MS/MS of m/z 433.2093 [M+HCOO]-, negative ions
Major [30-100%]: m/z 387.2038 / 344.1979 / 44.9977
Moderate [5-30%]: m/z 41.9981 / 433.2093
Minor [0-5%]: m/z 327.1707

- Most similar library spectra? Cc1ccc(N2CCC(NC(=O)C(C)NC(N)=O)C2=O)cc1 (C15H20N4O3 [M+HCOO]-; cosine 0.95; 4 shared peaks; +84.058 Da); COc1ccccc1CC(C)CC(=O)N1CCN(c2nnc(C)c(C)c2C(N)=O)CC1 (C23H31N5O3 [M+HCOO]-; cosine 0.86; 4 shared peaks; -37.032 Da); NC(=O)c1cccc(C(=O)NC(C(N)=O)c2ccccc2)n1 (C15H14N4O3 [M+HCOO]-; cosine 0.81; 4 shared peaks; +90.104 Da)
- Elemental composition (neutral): C20H28N4O4
- Losses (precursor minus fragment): CH2O2 (formic acid from the adduct) to 387.2038
- Does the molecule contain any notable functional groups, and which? amide; methoxy; urea; benzene ring; pyrrolidine
- Top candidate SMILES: COc1cc(C)ccc1C(=O)N1CCC2(NC(=O)CCNC(N)=O)CCCC12
- Instrument: Orbitrap ID-X
- Collision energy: NCE 15
